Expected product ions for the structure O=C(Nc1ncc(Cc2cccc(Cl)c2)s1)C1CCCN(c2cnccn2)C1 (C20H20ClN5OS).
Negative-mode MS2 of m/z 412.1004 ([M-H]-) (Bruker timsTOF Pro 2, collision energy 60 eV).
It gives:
Major (over 30%) | 97.9950 [C3H2N2S-]; 120.0572 [C6H6N3-]; 230.1052
Moderate (5 to 30%) | 93.0460 [C5H5N2-]; 94.0417 [C4H4N3-]; 168.9877; 189.0228; 195.9998
Minor (up to 5%) | 65.0149; 124.9813 [C4HN2OS-]; 133.0125; 162.1038 [C9H12N3-]; 176.0841; 222.0042
